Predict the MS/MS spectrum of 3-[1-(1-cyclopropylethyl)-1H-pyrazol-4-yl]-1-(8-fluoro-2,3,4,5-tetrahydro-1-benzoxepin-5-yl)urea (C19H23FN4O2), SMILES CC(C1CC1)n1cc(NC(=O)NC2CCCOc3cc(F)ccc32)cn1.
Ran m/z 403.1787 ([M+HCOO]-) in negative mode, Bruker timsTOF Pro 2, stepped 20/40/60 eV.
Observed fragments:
# high (30-100%)
357.1741 [C19H22FN4O2-]
# mid (5-30%)
81.0338 [C5H5O-]; 111.0254 [C6H4FO-]; 150.1033 [C8H12N3-]; 206.0631 [C11H9FNO2-]
# low (0-5%)
138.0359 [C7H5FNO-]; 163.0559 [C10H8FO-]; 180.0833 [C10H11FNO-]
